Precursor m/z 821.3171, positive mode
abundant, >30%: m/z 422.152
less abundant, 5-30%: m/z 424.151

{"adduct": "[2M+Na]+", "formula": "C18H26FN3O4S", "instrument": "Bruker timsTOF Pro 2", "collision_energy": "60 eV", "ccs": "265.2"}
